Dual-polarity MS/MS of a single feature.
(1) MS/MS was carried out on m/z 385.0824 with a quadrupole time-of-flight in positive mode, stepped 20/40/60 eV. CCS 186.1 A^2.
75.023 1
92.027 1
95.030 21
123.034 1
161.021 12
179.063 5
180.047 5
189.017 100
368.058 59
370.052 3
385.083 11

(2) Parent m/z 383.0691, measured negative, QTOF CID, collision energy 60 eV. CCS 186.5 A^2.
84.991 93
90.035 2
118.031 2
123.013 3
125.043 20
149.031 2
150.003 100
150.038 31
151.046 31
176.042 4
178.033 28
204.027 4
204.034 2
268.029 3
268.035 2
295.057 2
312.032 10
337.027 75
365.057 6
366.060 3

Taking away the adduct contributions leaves 384.0751 from 385.0824 as [M+H]+, 384.0764 from 383.0691 as [M-H]-.
Formula: C17H15F3N2O3S
Fragments: from the [M+H]+ precursor, 368.058 C17H13F3NO3S+; 179.063 C9H11N2S+; 161.021 C7H4F3O+
Smiles: NC(=O)c1c(NC(=O)c2ccc(OC(F)(F)F)cc2)sc2c1CCCC2
